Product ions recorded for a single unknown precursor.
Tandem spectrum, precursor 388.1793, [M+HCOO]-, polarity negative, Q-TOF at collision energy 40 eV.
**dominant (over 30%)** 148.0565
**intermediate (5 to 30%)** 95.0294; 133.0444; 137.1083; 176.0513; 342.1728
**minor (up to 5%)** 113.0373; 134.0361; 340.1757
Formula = C18H22FN5O
Smiles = O=C(NC1CCc2c(F)cccc21)N1CCC(Cn2ccnn2)CC1
